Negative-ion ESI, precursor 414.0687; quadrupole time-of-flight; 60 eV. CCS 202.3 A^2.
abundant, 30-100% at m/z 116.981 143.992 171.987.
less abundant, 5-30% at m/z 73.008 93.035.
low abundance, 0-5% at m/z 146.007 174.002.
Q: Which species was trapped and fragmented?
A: [M-H]-
Q: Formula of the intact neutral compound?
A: C20H18ClN3O3S
Q: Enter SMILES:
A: O=C(Oc1ccccc1)N1CCN(C(=O)c2c[nH]cc2-c2ccc(Cl)s2)CC1
Q: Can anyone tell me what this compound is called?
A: phenyl 4-[4-(5-chlorothiophen-2-yl)-1H-pyrrole-3-carbonyl]piperazine-1-carboxylate
